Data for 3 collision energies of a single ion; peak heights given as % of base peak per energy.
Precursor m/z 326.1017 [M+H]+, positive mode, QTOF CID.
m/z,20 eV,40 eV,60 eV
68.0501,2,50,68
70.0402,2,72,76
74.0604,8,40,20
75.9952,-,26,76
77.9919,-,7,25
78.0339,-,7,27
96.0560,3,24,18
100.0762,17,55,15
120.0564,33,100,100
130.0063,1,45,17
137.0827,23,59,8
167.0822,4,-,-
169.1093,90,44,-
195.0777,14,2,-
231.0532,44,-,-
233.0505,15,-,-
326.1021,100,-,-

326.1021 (C13H17ClN5O3+) rules the low-energy spectrum, and 120.0564 (C6H6N3+) rules the high-energy one.
Fragments	231.0532 C9H12ClN2O3+; 169.1093 C7H13N4O+; 137.0827 C6H9N4+; 130.0063 C5H5ClNO+; 120.0564 C6H6N3+; 100.0762 C5H10NO+; 96.0560 C4H6N3+; 78.0339 C5H4N+
Formula	C13H16ClN5O3
Smiles	COC1CC(c2ncn[nH]2)N(C(=O)Cc2c(C)noc2Cl)C1
